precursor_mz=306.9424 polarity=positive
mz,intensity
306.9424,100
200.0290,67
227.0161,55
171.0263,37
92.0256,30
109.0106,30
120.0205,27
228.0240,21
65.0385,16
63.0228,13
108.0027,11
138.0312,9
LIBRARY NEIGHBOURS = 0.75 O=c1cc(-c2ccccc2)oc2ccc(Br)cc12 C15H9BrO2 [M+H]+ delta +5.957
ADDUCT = [M+H]+
FORMULA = C13H7BrO2S
PRECURSOR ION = C13H8BrO2S+
NEUTRAL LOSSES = Br (a bromine radical) to 228.0240; BrH (hydrogen bromide) to 227.0161
CLASS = Organoheterocyclic compounds > Benzopyrans > 1-benzopyrans
GROUPS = benzene ring, thiophene, aryl bromide
SMILES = c12ccc(Br)cc1c(=O)cc(-c1cccs1)o2
INSTRUMENT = Orbitrap ID-X, MSn scans merged into one pseudo-MS2
COLLISION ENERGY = NCE 20/40/60 merged
